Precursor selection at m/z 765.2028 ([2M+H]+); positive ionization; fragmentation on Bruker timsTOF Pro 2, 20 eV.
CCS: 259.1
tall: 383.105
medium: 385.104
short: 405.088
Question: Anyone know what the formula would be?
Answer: C15H18F4N2O3S
Question: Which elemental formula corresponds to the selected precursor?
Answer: C30H37F8N4O6S2+
Question: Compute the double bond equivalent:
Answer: 6
